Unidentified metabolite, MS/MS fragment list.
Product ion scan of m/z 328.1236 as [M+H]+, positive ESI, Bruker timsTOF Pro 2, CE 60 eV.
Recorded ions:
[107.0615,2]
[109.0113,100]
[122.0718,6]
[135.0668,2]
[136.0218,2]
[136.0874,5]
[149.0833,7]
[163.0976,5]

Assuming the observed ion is [M+H]+, M is 328.1236 - 1.0073 = 327.1163 Da.
Mass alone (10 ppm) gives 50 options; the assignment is C16H17N5OS, error +2.9 ppm, RDBE 11.
Product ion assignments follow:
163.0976 C8H11N4+, loss of C8H7NOS
149.0833 C7H9N4+, loss of C9H9NOS
136.0874 C7H10N3+, loss of C9H8N2OS
122.0718 C6H8N3+, loss of C10H10N2OS
The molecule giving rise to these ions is c1csc(-c2nc(CN3CCn4c(nnc4C4CC4)C3)co2)c1 (C16H17N5OS).
Caveat: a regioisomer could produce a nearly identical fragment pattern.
